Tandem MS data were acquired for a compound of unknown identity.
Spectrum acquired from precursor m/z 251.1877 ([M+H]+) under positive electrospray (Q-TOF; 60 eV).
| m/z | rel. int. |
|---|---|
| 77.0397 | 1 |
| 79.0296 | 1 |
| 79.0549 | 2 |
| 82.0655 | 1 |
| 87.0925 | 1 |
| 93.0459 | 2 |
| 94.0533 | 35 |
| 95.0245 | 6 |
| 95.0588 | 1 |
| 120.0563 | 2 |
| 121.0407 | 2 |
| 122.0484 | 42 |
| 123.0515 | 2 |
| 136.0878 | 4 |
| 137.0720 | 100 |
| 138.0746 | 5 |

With [M+H]+ as the ion type, we get M = 251.1877 - 1.0073 = 250.1804.
Accurate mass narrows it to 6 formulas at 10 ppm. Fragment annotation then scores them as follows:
C10H23FN4O2 -0.3 ppm, 1%
C11H27N2O2P -2.4 ppm, 3%
C12H27ClN2O -3.1 ppm, 1%
C13H22N4O +4.2 ppm, 96%
C10H26N4OS -9.2 ppm, 1%
Chosen: C13H22N4O. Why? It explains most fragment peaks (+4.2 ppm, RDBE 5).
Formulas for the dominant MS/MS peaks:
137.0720 C7H9N2O+, loss of C6H14N2
136.0878 C7H10N3+, loss of C6H13NO
122.0484 C6H6N2O+, loss of C7H17N2
94.0533 C5H6N2+, loss of C8H17N2O
Bond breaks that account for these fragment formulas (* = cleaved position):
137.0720 *C(=O)c1cc(C(C)C)nn1*
122.0484 *C(=O)c1cc(*)nn1CC
94.0533 *c1cc(*)n(CC)n1
What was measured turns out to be C1CNCCN1C(=O)c1cc(C(C)C)nn1CC, i.e. C13H22N4O.
